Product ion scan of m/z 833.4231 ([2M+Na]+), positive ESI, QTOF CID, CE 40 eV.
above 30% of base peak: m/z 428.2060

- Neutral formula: C23H27N5O2
- Precursor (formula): C46H54N10NaO4+
- Product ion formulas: 428.2060 C23H27N5NaO2+
